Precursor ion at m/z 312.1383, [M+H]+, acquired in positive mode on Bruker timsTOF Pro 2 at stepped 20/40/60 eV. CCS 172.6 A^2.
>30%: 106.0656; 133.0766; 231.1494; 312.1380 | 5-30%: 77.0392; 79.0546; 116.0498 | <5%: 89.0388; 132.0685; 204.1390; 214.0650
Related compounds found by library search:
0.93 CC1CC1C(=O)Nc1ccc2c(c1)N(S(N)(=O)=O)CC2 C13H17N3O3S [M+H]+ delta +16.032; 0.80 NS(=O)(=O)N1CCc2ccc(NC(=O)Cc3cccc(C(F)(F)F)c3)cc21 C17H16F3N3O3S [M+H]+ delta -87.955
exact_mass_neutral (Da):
311.1304
State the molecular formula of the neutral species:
C14H21N3O3S
Annotate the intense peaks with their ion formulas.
231.1494 C14H19N2O+; 133.0766 C8H9N2+; 106.0656 C7H8N+
Name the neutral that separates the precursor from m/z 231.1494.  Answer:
H3NO2S
What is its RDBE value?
6
Please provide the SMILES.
CCC(CC)C(=O)Nc1ccc2c(c1)N(S(N)(=O)=O)CC2
